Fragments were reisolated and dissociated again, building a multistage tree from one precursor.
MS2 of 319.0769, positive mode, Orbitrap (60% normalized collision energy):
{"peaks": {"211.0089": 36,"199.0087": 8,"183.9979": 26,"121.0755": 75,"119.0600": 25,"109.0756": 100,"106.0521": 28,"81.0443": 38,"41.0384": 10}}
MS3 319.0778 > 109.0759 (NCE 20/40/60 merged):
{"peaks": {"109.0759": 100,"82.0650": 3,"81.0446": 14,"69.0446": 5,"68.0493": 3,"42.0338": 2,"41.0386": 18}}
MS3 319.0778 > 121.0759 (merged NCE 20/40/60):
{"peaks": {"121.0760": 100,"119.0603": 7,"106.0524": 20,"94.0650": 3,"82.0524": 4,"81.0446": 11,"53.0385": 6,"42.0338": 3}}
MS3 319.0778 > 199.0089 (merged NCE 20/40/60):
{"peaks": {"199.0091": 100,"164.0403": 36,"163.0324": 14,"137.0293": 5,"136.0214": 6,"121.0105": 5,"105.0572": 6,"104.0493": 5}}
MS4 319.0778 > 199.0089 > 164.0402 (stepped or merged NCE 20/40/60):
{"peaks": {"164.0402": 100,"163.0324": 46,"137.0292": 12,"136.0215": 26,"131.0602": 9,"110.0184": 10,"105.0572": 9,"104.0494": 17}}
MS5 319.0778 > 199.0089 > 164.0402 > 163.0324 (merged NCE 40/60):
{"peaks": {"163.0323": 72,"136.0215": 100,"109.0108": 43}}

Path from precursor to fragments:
C15H16ClN4S+ -(C9H7ClN2S)-> C6H9N2+
C15H16ClN4S+ -(C8H7ClN2S)-> C7H9N2+
C15H16ClN4S+ -(C7H8N2)-> C8H8ClN2S+ -(Cl)-> C8H8N2S+ -(H)-> C8H7N2S+
adduct	[M+H]+
formula	C15H15ClN4S
smiles	Cc1ccc(Cl)c2sc(N3CC(Cn4ccnc4)C3)nc12
